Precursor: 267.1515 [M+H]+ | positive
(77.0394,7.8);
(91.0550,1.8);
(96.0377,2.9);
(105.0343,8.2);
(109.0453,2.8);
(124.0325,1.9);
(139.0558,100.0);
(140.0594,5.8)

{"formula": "C14H19FN2O2", "diagnostic_ions": "109.0453 = fluorobenzyl", "smiles": "COc1ccc(CNC2CCCCNC2=O)cc1F", "instrument": "Bruker timsTOF Pro 2", "collision_energy": "40 eV"}
